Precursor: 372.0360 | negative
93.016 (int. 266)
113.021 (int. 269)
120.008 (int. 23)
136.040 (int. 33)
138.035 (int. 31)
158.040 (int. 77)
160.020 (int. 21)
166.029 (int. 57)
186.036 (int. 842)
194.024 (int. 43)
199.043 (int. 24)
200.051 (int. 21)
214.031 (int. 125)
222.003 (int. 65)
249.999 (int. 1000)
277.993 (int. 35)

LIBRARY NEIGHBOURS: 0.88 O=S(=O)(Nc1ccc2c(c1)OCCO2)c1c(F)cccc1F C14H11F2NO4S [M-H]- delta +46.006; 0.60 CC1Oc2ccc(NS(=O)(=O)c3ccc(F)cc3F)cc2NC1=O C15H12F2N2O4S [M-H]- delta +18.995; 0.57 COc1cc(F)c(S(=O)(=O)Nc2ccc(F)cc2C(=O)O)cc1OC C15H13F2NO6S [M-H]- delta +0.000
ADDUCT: [M-H]-
FORMULA: C15H13F2NO6S
FRAGMENTS: 136.040 C7H6NO2-, 113.021 C6H3F2-
SMILES: COc1cc(C(=O)O)cc(NS(=O)(=O)c2c(F)cccc2F)c1OC
NAME: 3-(2,6-difluorobenzenesulfonamido)-4,5-dimethoxybenzoic acid
INSTRUMENT: Bruker timsTOF Pro 2
COLLISION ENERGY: 60 eV
CCS: 175.5
